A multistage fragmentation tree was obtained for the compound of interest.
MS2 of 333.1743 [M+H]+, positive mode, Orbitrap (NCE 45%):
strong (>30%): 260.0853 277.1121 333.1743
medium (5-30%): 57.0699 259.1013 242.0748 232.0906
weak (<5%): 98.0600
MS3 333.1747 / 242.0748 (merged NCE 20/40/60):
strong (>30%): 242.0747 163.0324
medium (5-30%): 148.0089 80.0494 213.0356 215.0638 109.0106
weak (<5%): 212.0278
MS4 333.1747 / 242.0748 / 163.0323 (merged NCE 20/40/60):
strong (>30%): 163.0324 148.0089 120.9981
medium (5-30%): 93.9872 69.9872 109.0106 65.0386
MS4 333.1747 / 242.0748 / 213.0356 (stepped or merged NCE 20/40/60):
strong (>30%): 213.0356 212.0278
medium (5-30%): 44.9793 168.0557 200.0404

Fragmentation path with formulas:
C17H25N4OS+, minus C4H13NO gives C13H12N3S+, minus C5H5N gives C8H7N2S+
C17H25N4OS+, minus C4H13NO gives C13H12N3S+, minus C2H5 gives C11H7N3S+
- Chemical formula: C17H24N4OS
- What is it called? N-tert-butyl-1-{6-ethylthieno[2,3-d]pyrimidin-4-yl}pyrrolidine-3-carboxamide
- Any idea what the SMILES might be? CCc1cc2c(N3CCC(C(=O)NC(C)(C)C)C3)ncnc2s1
